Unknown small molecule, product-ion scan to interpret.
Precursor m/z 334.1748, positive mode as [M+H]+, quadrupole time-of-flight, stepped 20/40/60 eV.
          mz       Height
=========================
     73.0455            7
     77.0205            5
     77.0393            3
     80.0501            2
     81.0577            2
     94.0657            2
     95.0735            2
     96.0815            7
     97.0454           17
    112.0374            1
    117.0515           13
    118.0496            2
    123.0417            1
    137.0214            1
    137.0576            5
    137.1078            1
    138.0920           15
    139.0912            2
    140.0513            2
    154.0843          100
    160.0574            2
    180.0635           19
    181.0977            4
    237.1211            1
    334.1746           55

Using [M+H]+, the arithmetic 334.1748 - 1.0073 gives 333.1675 Da for M.
Elemental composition C15H22F3N3O2 (+3.3 ppm, RDBE 5), picked from 32 formulas within 10 ppm.
Here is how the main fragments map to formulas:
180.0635 C7H9F3NO+, loss of C8H14N2O
154.0843 C6H11F3N+, loss of C9H12N2O2
137.0576 C6H8F3+, loss of C9H15N3O2
117.0515 C6H7F2+, loss of C9H16FN3O2
97.0454 C6H6F+, loss of C9H17F2N3O2
96.0815 C6H10N+, loss of C9H13F3N2O2
73.0455 C4H6F+, loss of C11H17F2N3O2
Proposed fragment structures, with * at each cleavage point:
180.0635 *C(=O)N1CC(C)(CC(F)(F)F)C1
154.0843 *N1CC(C)(CC(F)(F)F)C1
137.0576 *CC(C)(C*)CC(F)(F)F
Record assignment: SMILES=Cc1noc(C)c1C(C)CNC(=O)N1CC(C)(CC(F)(F)F)C1; formula=C15H22F3N3O2
